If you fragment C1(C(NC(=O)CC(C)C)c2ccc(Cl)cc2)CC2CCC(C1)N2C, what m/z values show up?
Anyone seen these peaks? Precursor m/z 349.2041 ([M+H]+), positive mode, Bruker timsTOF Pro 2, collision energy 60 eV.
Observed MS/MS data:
125.0157 (100), 82.0660 (11), 248.1209 (9), 108.0814 (8), 149.0155 (7), 96.0817 (5), 128.0623 (5), 163.0310 (5), 151.0315 (5), 156.0932 (4), 115.0550 (4), 175.0312 (4), 127.0549 (4), 89.0393 (4), 94.0658 (4), 141.0702 (3), 116.0621 (3), 123.1045 (3), 79.0551 (3), 77.0395 (3)
Ion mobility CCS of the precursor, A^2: 189.9
